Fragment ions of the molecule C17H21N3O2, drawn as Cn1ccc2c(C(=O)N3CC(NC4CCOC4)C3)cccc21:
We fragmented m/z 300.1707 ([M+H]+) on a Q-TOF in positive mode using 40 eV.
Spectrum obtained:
103.055 7
128.050 2 C9H6N+
130.066 72 C9H8N+
158.061 100 C10H8NO+
Ion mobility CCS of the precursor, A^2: 174.9
